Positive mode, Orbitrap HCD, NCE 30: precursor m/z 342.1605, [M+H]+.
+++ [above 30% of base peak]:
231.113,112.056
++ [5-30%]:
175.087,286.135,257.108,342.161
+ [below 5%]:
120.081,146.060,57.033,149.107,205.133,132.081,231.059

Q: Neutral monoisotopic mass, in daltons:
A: 341.1540
Q: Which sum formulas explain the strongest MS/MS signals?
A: 286.135 C16H17FN3O+, 257.108 C15H14FN2O+, 231.113 C13H15N2O2+, 175.087 C10H11N2O+, 120.081 C8H10N+, 112.056 C6H7FN+
Q: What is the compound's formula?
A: C19H20FN3O2
Q: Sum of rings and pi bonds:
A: 11
Q: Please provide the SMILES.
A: CCC(=O)N1CCc2ccc(NC(=O)Nc3ccccc3F)cc2C1
